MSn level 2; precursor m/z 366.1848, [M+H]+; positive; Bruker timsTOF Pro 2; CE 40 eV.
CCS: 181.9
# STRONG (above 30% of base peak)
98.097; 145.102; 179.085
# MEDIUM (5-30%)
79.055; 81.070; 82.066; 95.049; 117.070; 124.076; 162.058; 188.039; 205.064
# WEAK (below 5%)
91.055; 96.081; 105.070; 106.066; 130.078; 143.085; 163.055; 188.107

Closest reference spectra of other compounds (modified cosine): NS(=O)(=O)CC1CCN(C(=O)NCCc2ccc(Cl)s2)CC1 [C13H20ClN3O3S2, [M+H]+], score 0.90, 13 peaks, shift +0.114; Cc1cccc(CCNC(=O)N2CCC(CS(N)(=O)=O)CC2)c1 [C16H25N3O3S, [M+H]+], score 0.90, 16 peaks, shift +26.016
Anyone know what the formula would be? C18H27N3O3S
Common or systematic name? 4-(sulfamoylmethyl)-N-[(1,2,3,4-tetrahydronaphthalen-1-yl)methyl]piperidine-1-carboxamide
Output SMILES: S(N)(=O)(=O)CC1CCN(C(=O)NCC2CCCc3ccccc32)CC1
